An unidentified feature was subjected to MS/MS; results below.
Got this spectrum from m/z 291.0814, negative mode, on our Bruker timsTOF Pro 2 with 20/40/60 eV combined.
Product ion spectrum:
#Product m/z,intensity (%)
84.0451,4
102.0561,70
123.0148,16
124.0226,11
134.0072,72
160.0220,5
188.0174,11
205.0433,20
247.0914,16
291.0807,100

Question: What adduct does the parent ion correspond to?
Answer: [M-H]-
Question: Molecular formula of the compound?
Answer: C14H16N2O3S
Question: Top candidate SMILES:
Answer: O=C(O)CCCNC(=O)CCc1nc2ccccc2s1
